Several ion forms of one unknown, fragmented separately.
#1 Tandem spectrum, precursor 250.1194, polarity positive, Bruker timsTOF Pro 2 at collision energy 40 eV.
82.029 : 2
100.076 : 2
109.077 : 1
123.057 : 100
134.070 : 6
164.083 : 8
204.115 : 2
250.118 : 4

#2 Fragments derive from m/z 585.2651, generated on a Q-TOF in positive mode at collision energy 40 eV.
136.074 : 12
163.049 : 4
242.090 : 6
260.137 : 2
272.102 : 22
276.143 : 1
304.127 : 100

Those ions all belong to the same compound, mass 281.1383 from 250.1194 as [M+H-CH3OH]+; 281.1379 from 585.2651 as [2M+Na]+.
- Give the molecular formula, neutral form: C13H19N3O4
- MS2 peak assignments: from the [2M+Na]+ precursor, 304.127 C13H19N3NaO4+; 242.090 C11H13N3NaO2+; 136.074 C6H11NNaO+
- Candidate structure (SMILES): COCC1(C(=O)O)CCCN1C(=O)c1cn(C)nc1C
